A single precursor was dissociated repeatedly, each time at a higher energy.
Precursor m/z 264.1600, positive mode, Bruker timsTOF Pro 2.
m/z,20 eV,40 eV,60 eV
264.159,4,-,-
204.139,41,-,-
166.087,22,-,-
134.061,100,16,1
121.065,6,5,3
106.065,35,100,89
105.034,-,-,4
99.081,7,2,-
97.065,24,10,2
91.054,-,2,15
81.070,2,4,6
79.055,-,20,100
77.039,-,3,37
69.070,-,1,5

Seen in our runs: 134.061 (C8H8NO+) tops the low-energy scan, 79.055 (C6H7+) tops the high-energy scan.
ADDUCT	[M+H]+
FRAGMENTS	204.139 C13H18NO+; 166.087 C9H12NO2+; 134.061 C8H8NO+; 106.065 C7H8N+; 97.065 C6H9O+; 91.054 C7H7+; 79.055 C6H7+; 77.039 C6H5+
FORMULA	C15H21NO3
SMILES	COC(C(=O)NC1(C)CCOCC1)c1ccccc1
